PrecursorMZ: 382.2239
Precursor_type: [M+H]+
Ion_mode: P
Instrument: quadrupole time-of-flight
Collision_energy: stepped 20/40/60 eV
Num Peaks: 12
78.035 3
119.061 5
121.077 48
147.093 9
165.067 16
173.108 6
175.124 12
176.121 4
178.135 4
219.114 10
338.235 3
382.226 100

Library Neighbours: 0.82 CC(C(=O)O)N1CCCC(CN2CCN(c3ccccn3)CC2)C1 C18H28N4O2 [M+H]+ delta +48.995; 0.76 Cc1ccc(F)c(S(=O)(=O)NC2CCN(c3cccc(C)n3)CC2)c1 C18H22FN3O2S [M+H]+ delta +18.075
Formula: C21H27N5O2
Fragments: 175.124 C11H15N2+, 165.067 C8H9N2O2+, 121.077 C7H9N2+
Smiles: C(=O)(O)c1cccc(N2CCCC(CN3CCN(c4ccccn4)CC3)C2)n1
